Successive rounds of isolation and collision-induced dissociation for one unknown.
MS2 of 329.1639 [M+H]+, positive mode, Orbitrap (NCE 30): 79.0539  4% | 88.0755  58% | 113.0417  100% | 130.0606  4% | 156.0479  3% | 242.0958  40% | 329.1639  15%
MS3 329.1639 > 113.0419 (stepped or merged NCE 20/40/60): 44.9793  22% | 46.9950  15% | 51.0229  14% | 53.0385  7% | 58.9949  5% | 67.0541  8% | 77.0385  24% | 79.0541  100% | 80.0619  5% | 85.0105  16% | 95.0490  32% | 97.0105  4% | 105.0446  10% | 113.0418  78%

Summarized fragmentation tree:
C14H25N4O3S+ -(C8H16N4O3)-> C6H9S+
Q: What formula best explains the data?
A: C14H24N4O3S
Q: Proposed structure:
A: O=C1NCCN1C(=O)NCC1(N2CCOCC2)CCSCC1
